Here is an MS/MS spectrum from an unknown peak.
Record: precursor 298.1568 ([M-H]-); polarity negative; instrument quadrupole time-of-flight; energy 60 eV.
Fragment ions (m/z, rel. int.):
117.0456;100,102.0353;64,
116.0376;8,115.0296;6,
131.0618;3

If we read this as [M-H]-, the neutral should be 298.1568 + 1.0073 = 299.1641 Da.
Taking C17H21N3O2 from the 22 candidates at 10 ppm (+2.3 ppm error, RDBE 9).
With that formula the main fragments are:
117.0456 C7H5N2-, loss of C10H15NO2
116.0376 C7H4N2-, loss of C10H16NO2
115.0296 C7H3N2-, loss of C10H17NO2
102.0353 C7H4N-, loss of C10H16N2O2
Q: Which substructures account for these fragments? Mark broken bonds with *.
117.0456 *Nc1ccc(C#N)cc1
116.0376 *Nc1ccc(C#N)cc1
115.0296 *Nc1ccc(C#N)cc1
102.0353 *c1ccc(C#N)cc1
Spectrum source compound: C=CCC1(NC(=O)CNc2ccc(C#N)cc2)CCOCC1, C17H21N3O2.
